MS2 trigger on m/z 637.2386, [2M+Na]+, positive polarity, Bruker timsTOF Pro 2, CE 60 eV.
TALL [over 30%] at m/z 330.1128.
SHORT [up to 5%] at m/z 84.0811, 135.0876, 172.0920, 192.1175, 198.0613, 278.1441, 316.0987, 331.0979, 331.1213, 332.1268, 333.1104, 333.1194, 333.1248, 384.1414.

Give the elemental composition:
C16H21NO3S
Q: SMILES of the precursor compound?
O=C(NCC1CCCc2ccccc21)C1CCS(=O)(=O)C1
